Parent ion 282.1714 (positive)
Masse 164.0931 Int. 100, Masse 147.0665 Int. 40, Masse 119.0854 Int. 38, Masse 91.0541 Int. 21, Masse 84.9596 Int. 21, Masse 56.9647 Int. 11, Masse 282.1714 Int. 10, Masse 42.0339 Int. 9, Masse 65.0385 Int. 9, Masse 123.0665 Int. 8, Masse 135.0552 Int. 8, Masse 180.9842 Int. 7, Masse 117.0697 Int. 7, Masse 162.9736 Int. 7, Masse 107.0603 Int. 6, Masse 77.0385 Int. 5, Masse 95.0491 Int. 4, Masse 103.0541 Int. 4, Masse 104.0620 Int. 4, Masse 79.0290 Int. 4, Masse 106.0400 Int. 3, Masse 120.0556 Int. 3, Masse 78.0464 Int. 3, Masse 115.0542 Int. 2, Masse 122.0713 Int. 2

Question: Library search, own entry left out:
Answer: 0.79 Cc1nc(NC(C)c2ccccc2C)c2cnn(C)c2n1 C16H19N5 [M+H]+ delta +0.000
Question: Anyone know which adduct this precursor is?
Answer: [M+H-H2O]+
Question: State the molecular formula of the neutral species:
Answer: C16H21N5O
Question: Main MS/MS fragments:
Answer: 164.0931 C7H10N5+; 147.0665 C7H7N4+; 91.0541 C7H7+
Question: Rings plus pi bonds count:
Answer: 9
Question: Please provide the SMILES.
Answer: n1c(-c2[nH]ncc2C(=O)NC2CC23CCCCC3)ccn1C
Question: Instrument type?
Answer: Orbitrap ID-X, MSn scans merged into one pseudo-MS2
Question: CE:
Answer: merged NCE 20/30/40/60
